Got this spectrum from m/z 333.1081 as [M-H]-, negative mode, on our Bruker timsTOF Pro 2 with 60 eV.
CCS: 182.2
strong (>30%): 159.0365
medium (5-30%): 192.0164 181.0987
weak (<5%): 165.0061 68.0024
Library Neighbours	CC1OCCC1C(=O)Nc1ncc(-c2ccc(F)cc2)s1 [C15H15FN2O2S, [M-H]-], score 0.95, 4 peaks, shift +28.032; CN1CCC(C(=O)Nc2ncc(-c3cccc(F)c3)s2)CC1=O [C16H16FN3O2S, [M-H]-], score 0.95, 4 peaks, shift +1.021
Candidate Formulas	C17H19FN2O2S (+0.7 ppm), C19H23ClOS (-1.3 ppm), C15H21F2O4P (+2.5 ppm); 74 CHNOPSFCl formulas within 10 ppm
Formula	C17H19FN2O2S
Fragments	192.0164 C9H5FN2S-
Smiles	CCC1(C(=O)Nc2ncc(-c3cccc(F)c3)s2)CCOCC1
Name	4-ethyl-N-[5-(3-fluorophenyl)-1,3-thiazol-2-yl]oxane-4-carboxamide
